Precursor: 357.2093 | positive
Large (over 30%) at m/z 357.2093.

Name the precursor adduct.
[M+H]+
Which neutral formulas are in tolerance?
C11H28N6O7 (+0.2 ppm), C19H32O4S (-0.3 ppm), C17H26F2N4O2 (-1.0 ppm), C12H29FN6O3S (+4.0 ppm); 22 CHNOPSFCl formulas within 5 ppm
What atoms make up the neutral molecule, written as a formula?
C17H26F2N4O2
Which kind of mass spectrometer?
Orbitrap ID-X
Energy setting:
NCE 20%
